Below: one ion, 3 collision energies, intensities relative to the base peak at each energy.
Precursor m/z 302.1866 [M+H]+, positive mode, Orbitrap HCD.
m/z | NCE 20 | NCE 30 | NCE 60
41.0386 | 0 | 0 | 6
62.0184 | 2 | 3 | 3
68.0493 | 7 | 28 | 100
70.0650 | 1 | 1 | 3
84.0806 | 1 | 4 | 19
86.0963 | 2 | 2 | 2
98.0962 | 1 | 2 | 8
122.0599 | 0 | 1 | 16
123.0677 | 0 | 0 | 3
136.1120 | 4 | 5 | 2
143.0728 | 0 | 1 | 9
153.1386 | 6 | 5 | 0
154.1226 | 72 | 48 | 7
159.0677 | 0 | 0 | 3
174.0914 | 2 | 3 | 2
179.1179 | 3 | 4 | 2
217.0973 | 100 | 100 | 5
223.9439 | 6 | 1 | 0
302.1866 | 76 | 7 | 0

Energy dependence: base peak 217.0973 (C12H13N2O2+) at low CE -> 68.0493 (C4H6N+) at high CE.
FRAGMENTS	217.0973 C12H13N2O2+; 122.0599 C7H8NO+; 84.0806 C5H10N+; 68.0493 C4H6N+
FORMULA	C17H23N3O2
SMILES	COc1ccc(NC(=O)NCC#CCN2CCCCC2)cc1
